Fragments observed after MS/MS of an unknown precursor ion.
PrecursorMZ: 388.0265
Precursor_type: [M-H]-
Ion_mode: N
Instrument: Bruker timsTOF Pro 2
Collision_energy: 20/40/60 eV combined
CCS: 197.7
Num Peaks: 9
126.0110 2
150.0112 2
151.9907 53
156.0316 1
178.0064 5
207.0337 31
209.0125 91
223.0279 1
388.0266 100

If [M-H]- is correct, the neutral compound is 388.0265 + 1.0073 = 389.0338 Da.
The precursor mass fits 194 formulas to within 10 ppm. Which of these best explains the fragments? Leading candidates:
C17H4F5N5O +0.5 ppm, 100%
C21H8FNO6 +0.5 ppm, 100%
C18H13Cl2N3O3 +1.0 ppm, 100%
C11H6F3N7O6 +1.6 ppm, 100%
C17H12F5NS2 +1.7 ppm, 100%
The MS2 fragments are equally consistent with C18H13Cl2N3O3 and with C17H4F5N5O; C18H13Cl2N3O3 is the formula (+1.0 ppm, RDBE 13).
Which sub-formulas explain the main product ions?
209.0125 C9H6ClN2O2-, loss of C9H6ClNO
207.0337 C10H8ClN2O-, loss of C8H4ClNO2
178.0064 C9H5ClNO-, loss of C9H7ClN2O2
151.9907 C7H3ClNO-, loss of C11H9ClN2O2
Fragment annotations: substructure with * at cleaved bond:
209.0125 *C(=O)Nc1ccc(C(=O)NC)c(Cl)c1
178.0064 *c1cc(-c2cccc(Cl)c2)no1
Structure: CNC(=O)c1ccc(NC(=O)c2cc(-c3cccc(Cl)c3)no2)cc1Cl (C18H13Cl2N3O3).
